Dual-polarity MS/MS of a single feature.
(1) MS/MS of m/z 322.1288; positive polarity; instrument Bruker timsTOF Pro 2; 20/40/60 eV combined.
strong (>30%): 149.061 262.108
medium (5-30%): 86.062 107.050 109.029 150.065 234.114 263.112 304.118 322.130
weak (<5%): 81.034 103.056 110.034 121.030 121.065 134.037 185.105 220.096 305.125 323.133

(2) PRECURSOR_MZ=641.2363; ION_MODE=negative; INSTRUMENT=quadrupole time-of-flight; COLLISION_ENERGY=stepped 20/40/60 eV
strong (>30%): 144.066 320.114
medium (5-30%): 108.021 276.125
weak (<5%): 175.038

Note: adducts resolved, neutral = 321.1215 from 322.1288 as [M+H]+; 321.1218 from 641.2363 as [2M-H]-.
Q: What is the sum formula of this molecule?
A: C16H19NO6
Q: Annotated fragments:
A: from the [M+H]+ precursor, 304.118 C16H18NO5+, 262.108 C14H16NO4+, 149.061 C9H9O2+, 109.029 C6H5O2+, 86.062 C4H8NO+
Q: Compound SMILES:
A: CC1Oc2ccccc2OC1C(=O)N1CCOCC1CC(=O)O
Q: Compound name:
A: 2-[4-(3-methyl-2,3-dihydro-1,4-benzodioxine-2-carbonyl)morpholin-3-yl]acetic acid
